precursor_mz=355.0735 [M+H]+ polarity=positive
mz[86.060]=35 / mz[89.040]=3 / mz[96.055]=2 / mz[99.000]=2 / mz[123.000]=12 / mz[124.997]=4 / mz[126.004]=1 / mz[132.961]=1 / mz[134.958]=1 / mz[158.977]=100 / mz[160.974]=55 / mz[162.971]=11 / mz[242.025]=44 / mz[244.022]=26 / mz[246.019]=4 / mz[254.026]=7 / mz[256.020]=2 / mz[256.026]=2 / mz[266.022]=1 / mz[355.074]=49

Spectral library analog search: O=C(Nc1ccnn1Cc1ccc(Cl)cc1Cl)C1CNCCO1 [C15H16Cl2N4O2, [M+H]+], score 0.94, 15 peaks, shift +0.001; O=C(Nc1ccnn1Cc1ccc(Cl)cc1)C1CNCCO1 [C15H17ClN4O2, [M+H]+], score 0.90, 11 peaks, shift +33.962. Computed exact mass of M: 354.0650. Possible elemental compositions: C16H16FO6P (-1.8 ppm), C15H16Cl2N4O2 (+3.4 ppm), C14H16ClN4O3P (+3.9 ppm), C10H14Cl2F2N8 (-6.9 ppm), C13H20ClO7P (+7.6 ppm); 140 CHNOPSFCl formulas within 10 ppm. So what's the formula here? C15H16Cl2N4O2. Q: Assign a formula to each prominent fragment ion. 242.025 C10H10Cl2N3+; 158.977 C7H5Cl2+; 86.060 C4H8NO+. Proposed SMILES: O=C(Nc1ccnn1Cc1cccc(Cl)c1Cl)C1CNCCO1. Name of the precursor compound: N-{1-[(2,3-dichlorophenyl)methyl]-1H-pyrazol-5-yl}morpholine-2-carboxamide. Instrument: Bruker timsTOF Pro 2. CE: 20/40/60 eV combined. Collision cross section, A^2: 174.8.
